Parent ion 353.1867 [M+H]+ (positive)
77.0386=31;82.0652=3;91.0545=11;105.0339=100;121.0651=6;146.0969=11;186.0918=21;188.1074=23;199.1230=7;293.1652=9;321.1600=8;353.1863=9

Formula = C21H24N2O3
Fragments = 321.1600 C20H21N2O2+; 293.1652 C19H21N2O+; 188.1074 C12H14NO+; 186.0918 C12H12NO+; 146.0969 C10H12N+; 105.0339 C7H5O+; 91.0545 C7H7+; 77.0386 C6H5+
Smiles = COC(C(=O)NC1CCN(C(=O)c2ccccc2)CC1)c1ccccc1
Instrument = Bruker timsTOF Pro 2
Collision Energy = stepped 20/40/60 eV
Ccs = 183.6
